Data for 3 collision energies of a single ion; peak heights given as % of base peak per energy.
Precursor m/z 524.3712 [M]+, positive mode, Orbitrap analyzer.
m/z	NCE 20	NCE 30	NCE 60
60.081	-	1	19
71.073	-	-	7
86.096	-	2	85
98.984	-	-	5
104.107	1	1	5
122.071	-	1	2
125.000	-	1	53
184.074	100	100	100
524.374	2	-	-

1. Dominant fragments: 184.074 C5H15NO4P+, 125.000 C2H6O4P+, 86.096 C5H12N+, 60.081 C3H10N+
2. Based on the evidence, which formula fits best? C26H55NO7P+
3. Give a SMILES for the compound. CCCCCCCCCCCCCCCCOCC(COP(=O)(O)OCC[N+](C)(C)C)OC(C)=O
4. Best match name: Platelet activating factor
